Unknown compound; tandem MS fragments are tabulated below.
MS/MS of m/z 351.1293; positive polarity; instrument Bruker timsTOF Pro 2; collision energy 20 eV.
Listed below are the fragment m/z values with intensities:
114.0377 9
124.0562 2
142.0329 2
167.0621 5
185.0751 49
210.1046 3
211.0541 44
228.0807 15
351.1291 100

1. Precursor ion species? [M+H]+
2. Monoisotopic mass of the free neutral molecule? 350.1213
3. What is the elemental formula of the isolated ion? C16H20FN4O2S+
4. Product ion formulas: 228.0807 C9H14N3O2S+; 211.0541 C9H11N2O2S+; 210.1046 C10H13FN3O+; 167.0621 C8H8FN2O+; 114.0377 C5H8NS+
5. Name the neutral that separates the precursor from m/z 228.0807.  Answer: C7H6FN
6. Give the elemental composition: C16H19FN4O2S
7. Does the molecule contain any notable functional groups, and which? urea, pyridine, morpholine, thiazole, aryl fluoride
8. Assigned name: N-[1-(5-fluoropyridin-3-yl)ethyl]-2-(4-methyl-1,3-thiazol-2-yl)morpholine-4-carboxamide
9. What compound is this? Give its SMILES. Cc1csc(C2CN(C(=O)NC(C)c3cncc(F)c3)CCO2)n1
